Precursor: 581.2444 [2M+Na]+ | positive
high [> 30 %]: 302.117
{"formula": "C15H18FNO3", "instrument": "Bruker timsTOF Pro 2", "collision_energy": "stepped 20/40/60 eV", "ccs": "233.5"}
